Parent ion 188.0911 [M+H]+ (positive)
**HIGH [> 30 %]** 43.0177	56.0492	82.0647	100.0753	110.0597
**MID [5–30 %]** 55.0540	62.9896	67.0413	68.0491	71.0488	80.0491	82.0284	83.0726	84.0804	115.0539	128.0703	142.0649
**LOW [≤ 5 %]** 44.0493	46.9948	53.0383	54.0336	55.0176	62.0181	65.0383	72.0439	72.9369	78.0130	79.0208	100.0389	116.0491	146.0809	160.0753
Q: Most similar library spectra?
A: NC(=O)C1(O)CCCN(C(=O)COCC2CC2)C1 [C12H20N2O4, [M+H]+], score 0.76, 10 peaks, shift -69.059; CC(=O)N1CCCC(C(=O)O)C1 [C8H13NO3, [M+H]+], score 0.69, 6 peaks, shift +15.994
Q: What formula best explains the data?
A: C8H13NO4
Q: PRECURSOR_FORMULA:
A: C8H14NO4+
Q: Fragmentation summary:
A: 110.0597 C6H8NO+, 100.0753 C5H10NO+, 82.0647 C5H8N+, 56.0492 C3H6N+, 43.0177 C2H3O+
Q: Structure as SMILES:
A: CC(=O)N1CCCC(O)(C(=O)O)C1
Q: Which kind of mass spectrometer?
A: Orbitrap ID-X
Q: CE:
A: 60% (normalized)
